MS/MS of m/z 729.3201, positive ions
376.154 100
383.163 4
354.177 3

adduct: [2M+Na]+
neutral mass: 353.1652
formula: C19H20FN5O
instrument: Bruker timsTOF Pro 2
collision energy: 20 eV
ccs: 263.8
